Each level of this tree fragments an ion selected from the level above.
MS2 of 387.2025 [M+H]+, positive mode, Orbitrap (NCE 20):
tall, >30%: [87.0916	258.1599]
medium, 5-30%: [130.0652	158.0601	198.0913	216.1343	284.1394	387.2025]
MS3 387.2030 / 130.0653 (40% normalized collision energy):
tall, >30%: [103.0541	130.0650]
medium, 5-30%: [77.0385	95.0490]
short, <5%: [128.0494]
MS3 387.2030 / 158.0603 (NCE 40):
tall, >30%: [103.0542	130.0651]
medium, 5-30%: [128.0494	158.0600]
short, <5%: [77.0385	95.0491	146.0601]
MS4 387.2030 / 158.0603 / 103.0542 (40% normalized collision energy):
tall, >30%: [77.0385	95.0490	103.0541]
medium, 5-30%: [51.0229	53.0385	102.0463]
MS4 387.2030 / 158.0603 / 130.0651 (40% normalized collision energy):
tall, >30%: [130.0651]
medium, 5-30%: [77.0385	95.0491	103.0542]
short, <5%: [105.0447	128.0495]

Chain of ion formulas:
C20H27N4O4+, minus C11H19N3O4 gives C9H8N+
FORMULA	C20H26N4O4
SMILES	COC(=O)C(C)NC(=O)N1CCN(C(=O)CCc2c[nH]c3ccccc23)CC1
